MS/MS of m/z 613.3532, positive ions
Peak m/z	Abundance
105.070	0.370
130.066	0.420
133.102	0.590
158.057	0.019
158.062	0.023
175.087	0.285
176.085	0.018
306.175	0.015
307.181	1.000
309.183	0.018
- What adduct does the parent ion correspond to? [2M+H]+
- Give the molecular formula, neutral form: C20H22N2O
- Fragment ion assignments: 307.181 C20H23N2O+, 175.087 C10H11N2O+, 133.102 C10H13+, 130.066 C9H8N+, 105.070 C8H9+
- Substructure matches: amide; benzene ring; indole
- Proposed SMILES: CCC(NC(=O)Cc1c[nH]c2ccccc12)c1ccc(C)cc1
- Instrument: Bruker timsTOF Pro 2
- Collision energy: stepped 20/40/60 eV
- Collision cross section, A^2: 244.4
